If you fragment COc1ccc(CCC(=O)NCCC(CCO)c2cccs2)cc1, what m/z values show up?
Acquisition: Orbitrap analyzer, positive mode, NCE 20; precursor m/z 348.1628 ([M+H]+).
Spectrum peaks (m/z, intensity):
{"msms": [[186.0946,100,"C9H16NOS+"],[348.1621,42,"C19H26NO3S+"],[168.0840,21,"C9H14NS+"],[151.0574,21,"C9H11S+"],[121.0646,15,"C8H9O+"],[256.0751,5],[330.1522,5,"C19H24NO2S+"],[163.0753,5,"C10H11O2+"],[169.0680,5,"C9H13OS+"],[84.0805,3,"C5H10N+"],[192.1019,3,"C11H14NO2+"],[46.0650,3,"C2H8N+"]]}
